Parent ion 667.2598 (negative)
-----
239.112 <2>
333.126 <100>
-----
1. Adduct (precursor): [2M-H]-
2. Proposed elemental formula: C17H19FN2O4
3. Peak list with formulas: 333.126 C17H18FN2O4-
4. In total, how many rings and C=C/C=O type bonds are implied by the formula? 9
5. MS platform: Bruker timsTOF Pro 2
6. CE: 20 eV
7. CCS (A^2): 258.3
